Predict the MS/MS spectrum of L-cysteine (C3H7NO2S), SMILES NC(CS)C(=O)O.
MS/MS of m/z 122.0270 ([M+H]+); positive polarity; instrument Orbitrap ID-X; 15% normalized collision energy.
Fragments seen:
mass	rel. int.
58.9951	316
76.0216	999
86.9900	274
105.0007	382
122.0274	196
